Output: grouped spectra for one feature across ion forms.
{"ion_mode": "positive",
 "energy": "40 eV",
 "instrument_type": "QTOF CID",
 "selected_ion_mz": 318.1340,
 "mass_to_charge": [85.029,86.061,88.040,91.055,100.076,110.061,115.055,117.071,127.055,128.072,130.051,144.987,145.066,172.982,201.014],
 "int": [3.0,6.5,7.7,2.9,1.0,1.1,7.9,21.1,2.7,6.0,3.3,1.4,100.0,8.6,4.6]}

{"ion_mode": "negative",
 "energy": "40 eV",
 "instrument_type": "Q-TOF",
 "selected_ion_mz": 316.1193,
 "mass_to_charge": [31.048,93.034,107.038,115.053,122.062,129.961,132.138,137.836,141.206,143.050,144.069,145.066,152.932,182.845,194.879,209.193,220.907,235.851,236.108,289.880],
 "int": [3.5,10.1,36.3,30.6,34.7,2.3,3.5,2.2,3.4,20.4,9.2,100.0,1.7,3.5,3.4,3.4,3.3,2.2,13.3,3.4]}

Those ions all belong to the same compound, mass 317.1267 from 318.1340 as [M+H]+; 317.1266 from 316.1193 as [M-H]-.
What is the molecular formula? C17H19NO5
Fragmentation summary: from the [M-H]- precursor, 145.066 C10H9O-; 143.050 C10H7O-; 122.062 C7H8NO-; 115.053 C9H7-; 107.038 C6H5NO-
Inferred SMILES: C(=O)(O)CC1CN(C(=O)C(C)c2cc3ccccc3o2)CCO1
